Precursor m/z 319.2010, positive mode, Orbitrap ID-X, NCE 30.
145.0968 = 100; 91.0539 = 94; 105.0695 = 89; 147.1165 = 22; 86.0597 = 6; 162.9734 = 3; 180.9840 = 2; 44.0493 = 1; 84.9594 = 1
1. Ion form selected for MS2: [M+H]+
2. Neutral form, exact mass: 318.1943
3. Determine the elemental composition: C18H26N2O3
4. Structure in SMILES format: CNC(=O)C1CN(C(=O)C(Cc2ccccc2)C(C)C)CCO1
